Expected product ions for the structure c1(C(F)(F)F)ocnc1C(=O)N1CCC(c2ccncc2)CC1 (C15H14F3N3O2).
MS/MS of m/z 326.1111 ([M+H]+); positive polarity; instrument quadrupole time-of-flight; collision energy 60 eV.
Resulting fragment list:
(77.038 7); (79.041 5); (80.049 32); (91.055 14)
(92.050 8); (93.058 19); (103.054 6); (104.050 11)
(105.057 5); (106.066 23); (113.999 24); (117.058 30)
(118.066 55); (120.081 100); (130.066 28); (132.081 41)
(136.001 12); (144.081 14); (146.097 7); (163.996 59)
Collision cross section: 175.3
